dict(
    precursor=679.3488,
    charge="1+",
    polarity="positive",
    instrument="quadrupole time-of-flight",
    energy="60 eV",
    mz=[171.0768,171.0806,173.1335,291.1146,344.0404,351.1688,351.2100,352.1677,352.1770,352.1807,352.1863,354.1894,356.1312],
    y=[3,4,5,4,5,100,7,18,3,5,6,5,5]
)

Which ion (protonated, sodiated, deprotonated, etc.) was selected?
[2M+Na]+
Formula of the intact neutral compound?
C19H24N2O3
Q: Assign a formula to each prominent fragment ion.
351.1688 C19H24N2NaO3+; 171.0806 C12H11O+
Assigned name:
2-(methoxymethyl)-1-[(6-methoxynaphthalen-2-yl)methyl]pyrrolidine-2-carboxamide
Structural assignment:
COCC1(C(N)=O)CCCN1Cc1ccc2cc(OC)ccc2c1
